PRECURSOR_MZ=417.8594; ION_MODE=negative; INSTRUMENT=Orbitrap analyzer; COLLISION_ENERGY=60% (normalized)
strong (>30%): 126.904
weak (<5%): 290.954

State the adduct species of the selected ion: [M-H]-
Molecular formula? C12H7I2N
Number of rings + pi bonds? 9
Chemical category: Organoheterocyclic compounds / Indoles and derivatives
Which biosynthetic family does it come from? Alkaloids > Tryptophan alkaloids
Tentative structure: Ic1ccc2[nH]c3ccc(I)cc3c2c1
Assigned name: 3,6-Diiodo-9H-carbazole
Which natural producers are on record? Kyrtuthrix maculans
